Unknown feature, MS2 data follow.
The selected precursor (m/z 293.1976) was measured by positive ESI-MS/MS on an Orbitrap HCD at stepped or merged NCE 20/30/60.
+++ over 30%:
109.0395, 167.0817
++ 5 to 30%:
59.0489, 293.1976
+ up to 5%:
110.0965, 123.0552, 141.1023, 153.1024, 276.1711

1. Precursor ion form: [M+H]+
2. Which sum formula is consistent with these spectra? C15H24N4O2
3. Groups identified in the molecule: amide; methoxy; primary amine; pyrrolidine; pyrazole
4. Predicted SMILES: COCCn1ncc(C(=O)N2CC3CCCC3(N)C2)c1C
